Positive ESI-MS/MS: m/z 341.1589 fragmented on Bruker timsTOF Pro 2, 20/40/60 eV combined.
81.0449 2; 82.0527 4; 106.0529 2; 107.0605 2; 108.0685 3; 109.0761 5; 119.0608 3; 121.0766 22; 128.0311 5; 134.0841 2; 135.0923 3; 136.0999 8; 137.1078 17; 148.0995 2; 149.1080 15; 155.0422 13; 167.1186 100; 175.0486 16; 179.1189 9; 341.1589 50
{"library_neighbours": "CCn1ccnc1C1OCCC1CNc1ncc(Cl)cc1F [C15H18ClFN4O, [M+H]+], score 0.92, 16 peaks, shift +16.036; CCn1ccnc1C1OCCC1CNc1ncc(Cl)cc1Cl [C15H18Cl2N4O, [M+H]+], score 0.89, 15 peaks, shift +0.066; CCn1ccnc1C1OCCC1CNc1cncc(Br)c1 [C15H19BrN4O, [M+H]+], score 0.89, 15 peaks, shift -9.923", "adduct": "[M+H]+", "neutral_mass": "340.1511", "formula": "C16H19F3N4O", "fragments": "175.0486 C7H6F3N2+, 167.1186 C9H15N2O+, 137.1078 C8H13N2+", "groups": "pyridine, imidazole, trifluoromethyl", "smiles": "CCn1ccnc1C1OCCC1CNc1cccc(C(F)(F)F)n1"}
